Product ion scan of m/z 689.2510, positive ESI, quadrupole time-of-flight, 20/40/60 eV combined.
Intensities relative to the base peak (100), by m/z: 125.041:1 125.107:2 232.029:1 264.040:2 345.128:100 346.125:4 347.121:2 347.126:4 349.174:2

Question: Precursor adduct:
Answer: [2M+H]+
Question: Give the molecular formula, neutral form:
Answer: C15H21FN2O4S
Question: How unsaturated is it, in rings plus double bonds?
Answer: 6
Question: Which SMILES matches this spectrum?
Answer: COc1cc(S(=O)(=O)N2CCOC3CCN(C)CC32)ccc1F
